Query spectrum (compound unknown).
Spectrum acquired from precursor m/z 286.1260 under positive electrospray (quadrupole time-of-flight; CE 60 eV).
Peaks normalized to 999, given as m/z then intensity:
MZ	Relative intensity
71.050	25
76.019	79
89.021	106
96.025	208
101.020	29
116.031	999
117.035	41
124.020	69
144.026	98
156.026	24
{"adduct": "[M+H]+", "formula": "C14H17F2NO3", "groups": "amide, phenol, benzene ring, aryl fluoride", "smiles": "CCOC1CC(CC(=O)Nc2c(O)cc(F)cc2F)C1", "name": "N-(2,4-difluoro-6-hydroxyphenyl)-2-(3-ethoxycyclobutyl)acetamide"}
